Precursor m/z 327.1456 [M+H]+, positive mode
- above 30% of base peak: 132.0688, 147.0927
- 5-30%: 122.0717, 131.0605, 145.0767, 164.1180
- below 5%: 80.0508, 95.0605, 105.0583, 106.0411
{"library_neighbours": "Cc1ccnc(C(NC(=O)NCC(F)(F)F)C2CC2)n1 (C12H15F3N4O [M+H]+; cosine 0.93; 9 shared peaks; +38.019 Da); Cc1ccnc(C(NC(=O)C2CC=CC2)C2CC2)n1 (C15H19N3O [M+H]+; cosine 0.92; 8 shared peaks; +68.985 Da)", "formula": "C17H18N4O3", "groups": "amide, nitro, benzene ring, pyrimidine", "smiles": "Cc1ccnc(C(NC(=O)Cc2ccc([N+](=O)[O-])cc2)C2CC2)n1", "instrument": "Bruker timsTOF Pro 2", "collision_energy": "40 eV", "ccs": "181.0"}
